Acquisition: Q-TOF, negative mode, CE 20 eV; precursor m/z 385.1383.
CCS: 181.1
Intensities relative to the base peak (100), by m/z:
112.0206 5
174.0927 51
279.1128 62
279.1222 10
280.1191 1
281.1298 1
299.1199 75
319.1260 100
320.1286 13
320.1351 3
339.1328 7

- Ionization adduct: [M+HCOO]-
- Formula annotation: C17H19F3N2O2
- Which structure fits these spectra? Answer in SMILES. c1cccc(C2(C(=O)N3CC(C(N)=O)C(C(F)(F)F)C3)CC2)c1C
